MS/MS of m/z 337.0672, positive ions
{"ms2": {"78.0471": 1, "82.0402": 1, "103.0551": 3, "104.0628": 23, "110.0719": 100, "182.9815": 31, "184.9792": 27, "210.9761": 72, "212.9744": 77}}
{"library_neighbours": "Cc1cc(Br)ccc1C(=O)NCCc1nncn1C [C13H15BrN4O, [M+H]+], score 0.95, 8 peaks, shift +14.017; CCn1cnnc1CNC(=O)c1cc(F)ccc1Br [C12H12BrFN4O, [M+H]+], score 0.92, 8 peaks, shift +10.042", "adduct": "[M+H]+", "neutral_mass": "336.0586", "formula": "C14H17BrN4O", "precursor_ion": "C14H18BrN4O+", "fragments": "210.9761 C9H8BrO+; 182.9815 C8H8Br+; 110.0719 C5H8N3+; 104.0628 C8H8+; 103.0551 C8H7+", "smiles": "c1(Br)c(C)cc(C)cc1C(=O)NCCc1nncn1C", "instrument": "Bruker timsTOF Pro 2", "collision_energy": "40 eV", "ccs": "170.7"}
